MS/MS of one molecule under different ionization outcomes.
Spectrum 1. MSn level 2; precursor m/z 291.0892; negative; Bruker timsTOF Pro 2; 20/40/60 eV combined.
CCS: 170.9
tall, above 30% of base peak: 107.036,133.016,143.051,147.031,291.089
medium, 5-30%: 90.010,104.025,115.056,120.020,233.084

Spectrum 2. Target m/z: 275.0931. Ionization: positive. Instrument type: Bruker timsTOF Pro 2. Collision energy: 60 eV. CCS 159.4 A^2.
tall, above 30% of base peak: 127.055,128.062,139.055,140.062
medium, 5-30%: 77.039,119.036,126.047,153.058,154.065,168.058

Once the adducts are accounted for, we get 292.0965 from 291.0892 as [M-H]-; 292.0964 from 275.0931 as [M+H-H2O]+.
1. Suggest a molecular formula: C16H12N4O2
2. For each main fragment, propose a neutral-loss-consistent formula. from the [M+H-H2O]+ precursor, 140.062 C11H8+, 139.055 C11H7+, 128.062 C10H8+, 127.055 C10H7+, 119.036 C5H3N4+
3. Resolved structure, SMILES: c1ccc2cc(OCC(=O)Nc3[nH]ncc3C#N)ccc2c1
